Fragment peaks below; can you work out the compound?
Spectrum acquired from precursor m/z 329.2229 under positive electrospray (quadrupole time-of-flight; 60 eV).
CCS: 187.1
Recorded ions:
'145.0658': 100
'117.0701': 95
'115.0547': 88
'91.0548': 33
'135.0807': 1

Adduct [M+H]+ -> M = 329.2229 - 1.0073 = 328.2156 Da
Within 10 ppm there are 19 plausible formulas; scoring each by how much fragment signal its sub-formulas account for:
C13H28N8S -0.4 ppm, 72%
C20H28N2O2 +1.7 ppm, 100%
C16H24N8 +9.8 ppm, 100%
In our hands C20H28N2O2 and C16H24N8 covered the product ions equally; we went with C20H28N2O2 (+1.7 ppm, RDBE 8).
With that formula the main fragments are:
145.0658 C10H9O+, loss of C10H20N2O
117.0701 C9H9+, loss of C11H20N2O2
115.0547 C9H7+, loss of C11H22N2O2
91.0548 C7H7+, loss of C13H22N2O2; benzyl/tropylium
The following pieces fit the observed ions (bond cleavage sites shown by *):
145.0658 *C(=O)c1ccc2c(c1)CCC2
117.0701 *c1ccc2c(c1)CCC2
115.0547 *c1ccc2c(c1)CCC2
The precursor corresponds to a C20H28N2O2 species with structure NC1CCOC(C2CCN(C(=O)c3ccc4c(c3)CCC4)CC2)C1.
